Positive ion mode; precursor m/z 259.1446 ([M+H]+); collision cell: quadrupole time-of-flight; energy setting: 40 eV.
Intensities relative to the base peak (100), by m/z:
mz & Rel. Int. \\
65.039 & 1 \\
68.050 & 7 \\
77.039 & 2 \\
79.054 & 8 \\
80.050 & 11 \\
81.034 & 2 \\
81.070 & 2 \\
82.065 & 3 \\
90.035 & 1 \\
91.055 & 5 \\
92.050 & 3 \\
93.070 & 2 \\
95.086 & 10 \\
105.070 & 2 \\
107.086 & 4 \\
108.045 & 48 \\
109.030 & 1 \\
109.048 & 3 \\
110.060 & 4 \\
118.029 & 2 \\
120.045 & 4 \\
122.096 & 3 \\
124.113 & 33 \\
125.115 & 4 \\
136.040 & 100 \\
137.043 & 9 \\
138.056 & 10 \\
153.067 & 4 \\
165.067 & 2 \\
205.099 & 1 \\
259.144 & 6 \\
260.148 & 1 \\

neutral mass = 258.1368
precursor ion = C15H19N2O2+
fragments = 136.040 C7H6NO2+, 124.113 C8H14N+, 108.045 C6H6NO+
formula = C15H18N2O2
rdbe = 8
groups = amide, pyridine, pyrrolidine
smiles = Cc1cc(=O)[nH]cc1C(=O)N1CC2CC=CCC2C1
